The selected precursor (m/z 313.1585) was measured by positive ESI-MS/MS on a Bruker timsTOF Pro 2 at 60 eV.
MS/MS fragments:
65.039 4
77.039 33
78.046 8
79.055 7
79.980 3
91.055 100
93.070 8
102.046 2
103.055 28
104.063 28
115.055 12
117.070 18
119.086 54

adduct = [M+H]+
formula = C15H24N2O3S
smiles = c1c(C)cc(C)c(S(=O)(=O)N(CC)CC(=O)NCC)c1C
